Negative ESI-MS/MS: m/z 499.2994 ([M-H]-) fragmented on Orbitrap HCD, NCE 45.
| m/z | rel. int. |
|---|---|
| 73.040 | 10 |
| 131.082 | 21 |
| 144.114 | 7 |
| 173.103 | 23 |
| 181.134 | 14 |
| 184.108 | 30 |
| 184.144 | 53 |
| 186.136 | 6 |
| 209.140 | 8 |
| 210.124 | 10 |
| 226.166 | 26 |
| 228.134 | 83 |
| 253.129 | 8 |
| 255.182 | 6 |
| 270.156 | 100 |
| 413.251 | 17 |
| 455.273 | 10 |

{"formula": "C21H40N8O6", "class": "Polypeptides", "groups": "carboxylic acid, amide, alcohol, primary amine, guanidine, pyrrolidine", "smiles": "C(CCCN)C(NC(=O)C(N)C(C)O)C(=O)N1CCCC1C(=O)NC(CCCN=C(N)N)C(=O)O", "name": "Tuftsin"}
